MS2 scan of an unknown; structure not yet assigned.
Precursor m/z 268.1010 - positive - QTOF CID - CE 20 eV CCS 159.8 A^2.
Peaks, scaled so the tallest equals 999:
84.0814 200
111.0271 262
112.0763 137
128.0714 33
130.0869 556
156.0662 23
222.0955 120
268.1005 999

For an [M+H]+ ion, the uncharged species has mass 268.1010 - 1.0073 = 267.0937 Da.
Within 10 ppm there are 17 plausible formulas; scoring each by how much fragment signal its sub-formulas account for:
C10H18FNO4S -1.2 ppm, 100%
C13H17NO3S +3.0 ppm, 100%
C7H18N5O2PS +6.9 ppm, 100%
C10H15F2NO5 +7.1 ppm, 80%
Equal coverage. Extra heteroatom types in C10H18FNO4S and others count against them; C13H17NO3S stands (+3.0 ppm, RDBE 6).
Explaining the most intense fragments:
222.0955 C12H16NOS+, loss of formic acid (or H2O + CO) (CH2O2)
130.0869 C6H12NO2+, loss of C7H6OS
128.0714 C6H10NO2+, loss of C7H8OS
112.0763 C6H10NO+, loss of C7H8O2S
111.0271 C6H7S+, loss of C7H11NO3
84.0814 C5H10N+, loss of C8H8O3S
Candidate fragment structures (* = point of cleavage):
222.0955 *C1(C)CCN(C(=O)Cc2ccc(C)s2)C1
130.0869 *N1CCC(C)(C(=O)O)C1
128.0714 *N1CCC(C)(C(=O)O)C1
111.0271 *Cc1ccc(C)s1
What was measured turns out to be Cc1ccc(CC(=O)N2CCC(C)(C(=O)O)C2)s1, i.e. C13H17NO3S.
Note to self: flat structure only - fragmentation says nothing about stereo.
